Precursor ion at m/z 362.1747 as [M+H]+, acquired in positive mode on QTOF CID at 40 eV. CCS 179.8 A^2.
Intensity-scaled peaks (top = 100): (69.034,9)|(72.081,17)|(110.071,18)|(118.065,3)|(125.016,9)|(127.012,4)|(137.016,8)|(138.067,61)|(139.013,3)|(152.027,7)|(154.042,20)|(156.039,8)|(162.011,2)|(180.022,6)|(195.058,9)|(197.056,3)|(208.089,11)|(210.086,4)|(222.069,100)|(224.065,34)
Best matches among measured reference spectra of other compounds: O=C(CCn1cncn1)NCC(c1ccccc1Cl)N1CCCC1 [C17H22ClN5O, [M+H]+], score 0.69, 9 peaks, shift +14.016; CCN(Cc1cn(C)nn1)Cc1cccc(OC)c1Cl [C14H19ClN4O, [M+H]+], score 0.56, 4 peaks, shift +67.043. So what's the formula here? C18H24ClN5O. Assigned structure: O=C(CCCn1cncn1)NCC(c1ccccc1Cl)N1CCCC1.
